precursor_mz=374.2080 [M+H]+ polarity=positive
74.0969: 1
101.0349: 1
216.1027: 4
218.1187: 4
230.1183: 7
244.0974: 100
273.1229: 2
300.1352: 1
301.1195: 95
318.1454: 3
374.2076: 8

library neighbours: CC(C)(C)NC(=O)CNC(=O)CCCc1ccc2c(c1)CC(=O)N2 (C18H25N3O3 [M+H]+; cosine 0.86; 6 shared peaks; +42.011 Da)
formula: C20H27N3O4
rdbe: 9
smiles: CCOc1cc2c(c3[nH]c(C(=O)NCC(=O)NC(C)(C)C)cc13)OC(C)C2
instrument: Bruker timsTOF Pro 2
collision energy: 20 eV
ccs: 204.9
